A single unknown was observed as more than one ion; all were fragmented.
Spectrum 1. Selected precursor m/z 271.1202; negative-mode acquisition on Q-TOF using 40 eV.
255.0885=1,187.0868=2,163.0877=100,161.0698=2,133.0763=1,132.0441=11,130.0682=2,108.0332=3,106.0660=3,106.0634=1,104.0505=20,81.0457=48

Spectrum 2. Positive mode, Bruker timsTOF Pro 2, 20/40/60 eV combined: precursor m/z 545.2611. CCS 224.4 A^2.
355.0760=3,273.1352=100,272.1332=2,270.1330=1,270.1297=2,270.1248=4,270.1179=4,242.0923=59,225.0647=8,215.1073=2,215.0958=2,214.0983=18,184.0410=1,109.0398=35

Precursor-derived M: 272.1275 from 271.1202 as [M-H]-, 272.1269 from 545.2611 as [2M+H]+.
Formula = C14H16N4O2
Fragments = from the [2M+H]+ precursor, 273.1352 C14H17N4O2+, 242.0923 C13H12N3O2+, 225.0647 C13H9N2O2+, 214.0983 C12H12N3O+, 109.0398 C5H5N2O+
Name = 1-methyl-N-{4-[(methylcarbamoyl)methyl]phenyl}-1H-pyrazole-4-carboxamide
Smiles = CNC(=O)Cc1ccc(NC(=O)c2cnn(C)c2)cc1
